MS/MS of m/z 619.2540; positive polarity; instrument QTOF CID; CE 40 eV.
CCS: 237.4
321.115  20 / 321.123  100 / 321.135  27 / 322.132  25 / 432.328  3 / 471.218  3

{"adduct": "[2M+Na]+", "neutral_mass": "298.1317", "formula": "C17H18N2O3"}
